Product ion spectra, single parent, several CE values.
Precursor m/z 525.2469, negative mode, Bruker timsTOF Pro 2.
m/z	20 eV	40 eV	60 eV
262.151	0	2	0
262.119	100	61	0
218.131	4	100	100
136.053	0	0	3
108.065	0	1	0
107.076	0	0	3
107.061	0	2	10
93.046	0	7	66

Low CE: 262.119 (C13H16N3O3-) most intense. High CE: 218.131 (C12H16N3O-) most intense.
Adduct: [2M-H]-
Formula: C13H17N3O3
Smiles: Cc1nccnc1C(=O)N1CCCCC1CC(=O)O
